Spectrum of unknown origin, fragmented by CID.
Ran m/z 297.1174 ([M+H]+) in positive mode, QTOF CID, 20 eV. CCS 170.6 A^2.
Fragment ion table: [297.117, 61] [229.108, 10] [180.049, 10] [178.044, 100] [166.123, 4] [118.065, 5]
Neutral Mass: 296.1096
Fragments: 180.049 C7H8N4S+, 178.044 C8H8N3S+, 118.065 C8H8N+
Formula: C16H16N4S
Rdbe: 11
Smiles: c1sc(-c2cnn(C)c2)nc1CN1CCc2ccccc21
